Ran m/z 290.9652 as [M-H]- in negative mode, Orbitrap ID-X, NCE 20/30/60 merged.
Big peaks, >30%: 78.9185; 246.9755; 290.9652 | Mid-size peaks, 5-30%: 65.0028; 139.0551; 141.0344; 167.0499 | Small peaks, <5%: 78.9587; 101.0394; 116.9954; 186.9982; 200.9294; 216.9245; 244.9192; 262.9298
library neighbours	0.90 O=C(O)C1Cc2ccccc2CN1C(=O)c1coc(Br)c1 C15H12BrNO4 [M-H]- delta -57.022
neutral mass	291.9735
formula	C13H9BrO3
diagnostic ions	78.9185 = bromide
class	Biphenyls and derivatives
smiles	O=C(O)c1cc(-c2ccccc2)cc(Br)c1O
name	3-Bromo-5-phenylsalicylic acid
